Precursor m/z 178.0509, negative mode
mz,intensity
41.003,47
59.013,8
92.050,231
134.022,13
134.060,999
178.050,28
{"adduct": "[M-H]-", "candidate_formulas": "C9H9NO3 (-0.4 ppm), C7H11F2NS (+0.8 ppm), C4H10ClN5O (+4.4 ppm)", "formula": "C9H9NO3", "precursor_ion": "C9H8NO3-", "neutral_losses": "CO2 (carbon dioxide) to 134.060", "name": "4-Acetamidobenzoic acid", "smiles": "CC(=O)Nc1ccc(C(=O)O)cc1", "instrument": "Orbitrap ID-X", "collision_energy": "NCE 30%"}
